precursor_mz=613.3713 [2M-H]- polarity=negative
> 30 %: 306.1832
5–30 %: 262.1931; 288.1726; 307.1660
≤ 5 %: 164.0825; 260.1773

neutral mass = 307.1896
formula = C16H25N3O3
fragments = 306.1832 C16H24N3O3-, 288.1726 C16H22N3O2-, 262.1931 C15H24N3O-
smiles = CC(C)CC(CNC(=O)C1CC1c1cncn1C)CC(=O)O
name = (3S)-5-methyl-3-({[(1RS,2RS)-2-(1-methyl-1H-imidazol-5-yl)cyclopropyl]formamido}methyl)hexanoic acid
instrument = Bruker timsTOF Pro 2
collision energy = stepped 20/40/60 eV
ccs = 246.1
